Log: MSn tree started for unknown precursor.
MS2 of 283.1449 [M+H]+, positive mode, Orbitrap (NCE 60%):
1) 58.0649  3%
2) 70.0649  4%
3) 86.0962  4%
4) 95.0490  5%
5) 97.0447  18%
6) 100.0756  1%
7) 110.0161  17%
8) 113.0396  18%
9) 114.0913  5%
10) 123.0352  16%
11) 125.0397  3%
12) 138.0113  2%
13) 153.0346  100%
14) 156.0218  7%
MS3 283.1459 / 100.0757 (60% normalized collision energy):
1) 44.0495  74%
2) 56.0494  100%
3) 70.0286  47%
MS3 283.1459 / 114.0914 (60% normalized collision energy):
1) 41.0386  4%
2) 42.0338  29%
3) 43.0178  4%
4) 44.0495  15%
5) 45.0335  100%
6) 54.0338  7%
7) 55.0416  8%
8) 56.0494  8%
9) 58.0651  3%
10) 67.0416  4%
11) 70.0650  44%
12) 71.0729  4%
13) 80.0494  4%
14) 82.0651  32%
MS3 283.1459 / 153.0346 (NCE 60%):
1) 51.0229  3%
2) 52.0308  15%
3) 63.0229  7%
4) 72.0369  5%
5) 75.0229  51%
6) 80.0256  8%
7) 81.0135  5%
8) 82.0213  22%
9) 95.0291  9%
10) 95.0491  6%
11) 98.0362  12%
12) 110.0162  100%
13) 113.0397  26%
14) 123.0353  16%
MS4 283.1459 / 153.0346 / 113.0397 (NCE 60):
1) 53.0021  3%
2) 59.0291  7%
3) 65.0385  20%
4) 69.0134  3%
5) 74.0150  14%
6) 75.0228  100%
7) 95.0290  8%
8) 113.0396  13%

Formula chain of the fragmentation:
C14H20FN2O3+, minus C9H10FNO2 gives C5H10NO+
C14H20FN2O3+, minus C8H8FNO2 gives C6H12NO+
C14H20FN2O3+, minus C6H14N2O gives C8H6FO2+, minus C2O gives C6H6FO+
formula: C14H19FN2O3
smiles: COc1ccc(F)cc1C(=O)NCC1CN(C)CCO1
